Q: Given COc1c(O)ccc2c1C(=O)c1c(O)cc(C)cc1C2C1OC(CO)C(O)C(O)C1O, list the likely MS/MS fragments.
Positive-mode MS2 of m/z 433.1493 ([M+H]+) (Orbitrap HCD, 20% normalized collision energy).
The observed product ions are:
271.0968 | 1.00 / 256.0732 | 0.56 / 433.1501 | 0.12 / 85.0282 | 0.06 / 145.0495 | 0.03 / 127.0387 | 0.03
